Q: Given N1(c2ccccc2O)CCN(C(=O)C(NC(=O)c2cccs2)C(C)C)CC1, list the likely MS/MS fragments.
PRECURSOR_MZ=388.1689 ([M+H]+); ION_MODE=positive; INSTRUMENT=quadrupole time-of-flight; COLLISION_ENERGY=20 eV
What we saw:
**large, > 30 %** 179.119 [C10H15N2O+]
**medium, 5–30 %** 182.064 [C9H12NOS+], 210.059 [C10H12NO2S+], 388.170 [C20H26N3O3S+]
**small, ≤ 5 %** 110.991 [C5H3OS+]
CCS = 188.8
